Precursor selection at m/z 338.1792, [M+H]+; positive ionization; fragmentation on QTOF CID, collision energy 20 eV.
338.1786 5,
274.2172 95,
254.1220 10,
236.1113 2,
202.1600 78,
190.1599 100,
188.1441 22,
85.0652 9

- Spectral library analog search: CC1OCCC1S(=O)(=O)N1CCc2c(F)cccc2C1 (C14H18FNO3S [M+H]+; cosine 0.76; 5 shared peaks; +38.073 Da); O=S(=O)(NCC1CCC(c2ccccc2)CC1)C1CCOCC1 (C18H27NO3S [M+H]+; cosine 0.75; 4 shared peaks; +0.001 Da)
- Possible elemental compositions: C11H27N7OS2 (+0.2 ppm), C16H21F2N5O (+1.5 ppm), C18H27NO3S (+2.3 ppm), C13H25F2N5OS (-8.5 ppm); 29 CHNOPSFCl formulas within 10 ppm
- Chemical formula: C18H27NO3S
- Annotate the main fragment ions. 254.1220 C13H20NO2S+, 190.1599 C13H20N+, 188.1441 C13H18N+
- what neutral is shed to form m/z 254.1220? C5H8O
- Substructures: sulfonamide; benzene ring; piperidine
- Structure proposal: CCC1CN(S(=O)(=O)C2CCOCC2)CCC1c1ccccc1
- What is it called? 3-ethyl-1-(oxane-4-sulfonyl)-4-phenylpiperidine
